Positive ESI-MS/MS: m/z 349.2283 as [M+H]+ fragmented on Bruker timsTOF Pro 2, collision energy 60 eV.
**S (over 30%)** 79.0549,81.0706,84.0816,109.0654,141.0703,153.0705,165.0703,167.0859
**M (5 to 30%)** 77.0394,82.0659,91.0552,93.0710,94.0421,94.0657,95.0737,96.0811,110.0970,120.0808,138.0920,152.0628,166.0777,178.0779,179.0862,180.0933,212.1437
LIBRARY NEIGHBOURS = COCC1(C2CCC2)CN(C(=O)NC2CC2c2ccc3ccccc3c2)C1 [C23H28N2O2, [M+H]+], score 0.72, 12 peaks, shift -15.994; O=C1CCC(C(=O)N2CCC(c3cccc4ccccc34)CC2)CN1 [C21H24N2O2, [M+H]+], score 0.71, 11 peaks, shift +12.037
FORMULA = C23H28N2O
PRECURSOR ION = C23H29N2O+
GROUPS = amide, secondary amine, benzene ring, piperidine
SMILES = O=C(C1CC12CCNCC2)N1CCC(c2cccc3ccccc23)CC1
